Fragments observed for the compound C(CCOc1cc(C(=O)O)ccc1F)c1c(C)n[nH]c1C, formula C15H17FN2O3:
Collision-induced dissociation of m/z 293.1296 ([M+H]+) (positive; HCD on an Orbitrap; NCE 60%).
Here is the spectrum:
```
139.030   21
139.019   100 "C7H4FO2+"
137.107   18 "C8H13N2+"
129.035   7 "C6H6FO2+"
110.084   22 "C6H10N2+"
109.076   86 "C6H9N2+"
109.028   6 "C6H5O2+"
83.029   7 "C5H4F+"
69.057   75
68.049   11
54.034   4
42.034   4
```
